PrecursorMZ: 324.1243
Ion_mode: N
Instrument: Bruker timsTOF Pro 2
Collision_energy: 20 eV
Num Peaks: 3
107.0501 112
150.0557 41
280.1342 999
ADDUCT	[M-H]-
NEUTRAL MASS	325.1314
CANDIDATE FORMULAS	C19H19NO4 (+0.5 ppm), C17H16FN5O (-7.1 ppm), C13H24ClNO6 (+7.3 ppm), C16H23NO4S (-9.9 ppm); 46 CHNOPSFCl formulas within 10 ppm
FORMULA	C19H19NO4
NEUTRAL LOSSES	CO2 (carbon dioxide) to 280.1342
SMILES	O=C(Cc1ccc(O)cc1)N1CCC(C(=O)O)(c2ccccc2)C1
NAME	1-[2-(4-hydroxyphenyl)acetyl]-3-phenylpyrrolidine-3-carboxylic acid
